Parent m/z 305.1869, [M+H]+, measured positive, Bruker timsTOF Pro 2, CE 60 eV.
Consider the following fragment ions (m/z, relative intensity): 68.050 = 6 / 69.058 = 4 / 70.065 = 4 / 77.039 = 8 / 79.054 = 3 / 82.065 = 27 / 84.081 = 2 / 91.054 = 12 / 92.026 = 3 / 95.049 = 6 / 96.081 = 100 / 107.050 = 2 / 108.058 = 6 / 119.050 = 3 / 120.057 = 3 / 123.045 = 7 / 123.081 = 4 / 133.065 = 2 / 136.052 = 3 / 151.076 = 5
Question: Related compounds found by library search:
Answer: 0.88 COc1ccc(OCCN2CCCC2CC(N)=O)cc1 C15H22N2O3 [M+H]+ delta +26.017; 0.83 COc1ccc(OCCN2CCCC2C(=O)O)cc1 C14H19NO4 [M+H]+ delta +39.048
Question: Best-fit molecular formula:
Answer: C17H24N2O3
Question: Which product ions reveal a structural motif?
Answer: 77.039 = phenyl, 70.065 = pyrrolinium (proline/pyrrolidine immonium)
Question: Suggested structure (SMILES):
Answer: COc1ccc(OCCN2CCCC2C(=O)NC2CC2)cc1
